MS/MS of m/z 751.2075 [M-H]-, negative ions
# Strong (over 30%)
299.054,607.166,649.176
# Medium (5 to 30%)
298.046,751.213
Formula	C34H40O19
Precursor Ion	C34H39O19-
Class	Phenylpropanoids and polyketides > Flavonoids > Flavonoid glycosides
Smiles	COc1cc(O)c2c(=O)c(OC3OC(COC(=O)CC(C)(O)CC(=O)O)C(OC4OC(C)C(O)C(O)C4O)C(O)C3O)c(-c3ccc(O)cc3)oc2c1
Instrument	Orbitrap ID-X
Collision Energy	NCE 20%
